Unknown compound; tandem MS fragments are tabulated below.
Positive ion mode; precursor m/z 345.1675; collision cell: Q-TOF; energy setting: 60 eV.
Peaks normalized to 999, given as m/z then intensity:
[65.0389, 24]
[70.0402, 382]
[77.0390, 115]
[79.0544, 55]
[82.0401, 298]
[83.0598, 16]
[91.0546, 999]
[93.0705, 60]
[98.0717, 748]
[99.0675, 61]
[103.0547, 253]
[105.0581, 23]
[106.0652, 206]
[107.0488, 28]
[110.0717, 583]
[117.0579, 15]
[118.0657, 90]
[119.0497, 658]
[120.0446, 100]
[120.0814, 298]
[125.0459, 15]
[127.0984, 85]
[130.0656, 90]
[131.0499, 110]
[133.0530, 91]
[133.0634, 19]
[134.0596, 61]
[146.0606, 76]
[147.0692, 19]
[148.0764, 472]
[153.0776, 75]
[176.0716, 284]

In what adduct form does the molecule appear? [M+H]+. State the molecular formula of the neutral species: C16H20N6O3. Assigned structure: CCn1cnnc1CNC(=O)NC(C)c1ccc2c(c1)NC(=O)CO2.
